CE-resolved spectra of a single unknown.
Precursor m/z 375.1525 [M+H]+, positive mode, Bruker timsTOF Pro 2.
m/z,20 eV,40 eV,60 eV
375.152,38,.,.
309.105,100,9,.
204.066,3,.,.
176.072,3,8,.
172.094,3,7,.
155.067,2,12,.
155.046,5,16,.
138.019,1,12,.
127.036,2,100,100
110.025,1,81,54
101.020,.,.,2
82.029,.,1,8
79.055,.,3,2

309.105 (C15H15F2N2O3+) rules the low-energy spectrum, and 127.036 (C7H5F2+) rules the high-energy one.
1. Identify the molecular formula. C20H20F2N2O3
2. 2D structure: CC(Cc1c(F)cccc1F)NC(=O)CN1C(=O)C2C3C=CC(C3)C2C1=O
